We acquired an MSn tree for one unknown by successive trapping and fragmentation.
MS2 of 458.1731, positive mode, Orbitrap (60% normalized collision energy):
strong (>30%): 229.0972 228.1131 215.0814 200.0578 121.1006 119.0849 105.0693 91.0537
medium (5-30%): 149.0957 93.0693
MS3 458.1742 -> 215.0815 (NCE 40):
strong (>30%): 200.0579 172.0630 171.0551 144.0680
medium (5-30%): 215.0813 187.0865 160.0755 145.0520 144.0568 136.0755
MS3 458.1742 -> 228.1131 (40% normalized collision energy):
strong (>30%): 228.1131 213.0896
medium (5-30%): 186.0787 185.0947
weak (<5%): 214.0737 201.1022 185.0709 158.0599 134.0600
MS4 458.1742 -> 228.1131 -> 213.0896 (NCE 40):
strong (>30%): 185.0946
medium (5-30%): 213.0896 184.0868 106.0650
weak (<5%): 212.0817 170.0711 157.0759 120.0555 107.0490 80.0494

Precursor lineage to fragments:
C23H28N3O5S+ -(C11H17NO3S)-> C12H11N2O2+
C23H28N3O5S+ -(C10H14O4S)-> C13H14N3O+ -(CH3)-> C12H11N3O+
- Which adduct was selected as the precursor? [M+H]+
- Top-ranked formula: C23H27N3O5S
- Identify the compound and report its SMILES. COc1ccc(-c2ccc(=O)n(CCNS(=O)(=O)c3cc(C)c(OC)c(C)c3C)n2)cc1
